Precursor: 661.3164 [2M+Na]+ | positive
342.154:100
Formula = C15H21N5O3
Instrument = Bruker timsTOF Pro 2
Collision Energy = 20/40/60 eV combined
Ccs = 254.6
